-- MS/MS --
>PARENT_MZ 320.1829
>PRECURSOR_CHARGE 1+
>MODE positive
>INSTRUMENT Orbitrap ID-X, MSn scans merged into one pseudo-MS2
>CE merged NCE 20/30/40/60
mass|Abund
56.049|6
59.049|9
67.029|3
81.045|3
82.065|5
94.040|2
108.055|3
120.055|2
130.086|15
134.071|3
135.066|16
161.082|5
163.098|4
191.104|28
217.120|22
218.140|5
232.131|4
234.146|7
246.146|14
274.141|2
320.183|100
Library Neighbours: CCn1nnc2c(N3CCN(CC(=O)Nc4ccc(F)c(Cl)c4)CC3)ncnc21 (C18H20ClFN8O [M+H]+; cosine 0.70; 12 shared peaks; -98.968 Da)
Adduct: [M+H]+
Candidate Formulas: C14H21N7O2 (-0.2 ppm), C16H24F3NO2 (-0.9 ppm), C9H24F3N7S (-3.1 ppm), C19H26FNS (-4.3 ppm); 11 CHNOPSFCl formulas within 5 ppm
Formula: C14H21N7O2
Fragments: 246.146 C11H16N7+, 217.120 C10H13N6+, 191.104 C8H11N6+, 130.086 C6H12NO2+, 59.049 C3H7O+
Smiles: CCOCC(=O)N1CCN(c2ncnc3c2nnn3CC)CC1
